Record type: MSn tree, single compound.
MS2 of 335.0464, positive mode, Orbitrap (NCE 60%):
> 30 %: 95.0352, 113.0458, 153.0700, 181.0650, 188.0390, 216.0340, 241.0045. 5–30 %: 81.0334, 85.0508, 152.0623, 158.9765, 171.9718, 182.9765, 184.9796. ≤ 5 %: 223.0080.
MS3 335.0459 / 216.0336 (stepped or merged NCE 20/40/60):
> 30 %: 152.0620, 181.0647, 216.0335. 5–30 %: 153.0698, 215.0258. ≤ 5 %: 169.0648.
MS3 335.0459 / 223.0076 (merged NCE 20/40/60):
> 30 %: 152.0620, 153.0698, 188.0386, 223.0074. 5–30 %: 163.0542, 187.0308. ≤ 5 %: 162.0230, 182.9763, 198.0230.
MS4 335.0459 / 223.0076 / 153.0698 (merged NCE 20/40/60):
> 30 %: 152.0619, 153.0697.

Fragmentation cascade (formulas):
C15H13Cl2N4O+, minus C3H4N4O gives C12H9Cl2+
Adduct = [M+H]+
Formula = C15H12Cl2N4O
Smiles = Clc1ccc(C2CC(c3ccco3)n3ncnc3N2)cc1Cl
Name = 5-(3,4-dichlorophenyl)-7-(2-furyl)-4,5,6,7-tetrahydro[1,2,4]triazolo[1,5-a]pyrimidine
